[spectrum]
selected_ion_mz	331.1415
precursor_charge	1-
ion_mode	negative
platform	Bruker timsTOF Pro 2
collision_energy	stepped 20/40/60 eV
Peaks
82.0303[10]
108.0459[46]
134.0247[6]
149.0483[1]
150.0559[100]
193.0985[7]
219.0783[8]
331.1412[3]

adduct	[M-H]-
fragments	219.0783 C11H11N2O3-; 193.0985 C10H13N2O2-; 150.0559 C8H8NO2-; 108.0459 C6H6NO-; 82.0303 C4H4NO-
formula	C16H20N4O4
rdbe	9
smiles	CC(=O)Nc1cccc(OCCNC(=O)NCc2cc(C)on2)c1
